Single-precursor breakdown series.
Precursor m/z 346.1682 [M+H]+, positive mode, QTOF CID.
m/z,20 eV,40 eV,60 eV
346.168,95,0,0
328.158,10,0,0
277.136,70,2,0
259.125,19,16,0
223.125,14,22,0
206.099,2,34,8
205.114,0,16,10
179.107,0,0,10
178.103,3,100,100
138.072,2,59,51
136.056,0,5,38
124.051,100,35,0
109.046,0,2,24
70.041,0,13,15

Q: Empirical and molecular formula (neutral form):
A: C17H20FN5O2
Q: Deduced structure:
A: Cc1cc(F)ccc1N1CCCC(NC(=O)CCn2cncn2)C1=O
